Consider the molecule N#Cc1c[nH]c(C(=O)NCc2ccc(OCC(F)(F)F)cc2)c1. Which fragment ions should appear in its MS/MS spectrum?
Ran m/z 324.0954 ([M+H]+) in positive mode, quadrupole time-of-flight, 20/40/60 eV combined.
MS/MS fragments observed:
peak(65.040, 3); peak(91.055, 98); peak(110.026, 3); peak(119.019, 3); peak(119.021, 9)
peak(119.026, 13); peak(131.053, 3); peak(142.057, 3); peak(148.043, 3); peak(148.051, 6) (C7H6N3O+)
peak(148.053, 4); peak(148.077, 3); peak(189.051, 100); peak(208.080, 3)
Collision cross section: 174.0
